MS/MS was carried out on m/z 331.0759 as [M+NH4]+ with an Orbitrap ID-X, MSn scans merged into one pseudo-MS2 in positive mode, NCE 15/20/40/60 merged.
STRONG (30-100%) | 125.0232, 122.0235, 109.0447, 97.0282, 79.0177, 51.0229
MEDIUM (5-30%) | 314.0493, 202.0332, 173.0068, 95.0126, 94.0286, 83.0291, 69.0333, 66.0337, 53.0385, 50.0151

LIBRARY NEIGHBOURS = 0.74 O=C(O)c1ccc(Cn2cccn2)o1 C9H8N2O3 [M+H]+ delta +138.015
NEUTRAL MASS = 313.0420
CANDIDATE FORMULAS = C7H11F4NO8 (0.0 ppm), C13H12FNO5S (+0.2 ppm), C14H8FN5OS (-4.1 ppm), C11H9ClF5N3 (+5.0 ppm); 34 CHNOPSFCl formulas within 5 ppm
FORMULA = C13H12FNO5S
FRAGMENTS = 314.0493 C13H13FNO5S+; 125.0232 C6H5O3+; 122.0235 C6H4NO2+; 109.0447 C7H6F+; 97.0282 C5H5O2+; 94.0286 C5H4NO+; 79.0177 C5H3O+; 51.0229 C4H3+
RDBE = 8
SMILES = Cc1cc(F)ccc1S(=O)(=O)NCc1ccc(C(=O)O)o1
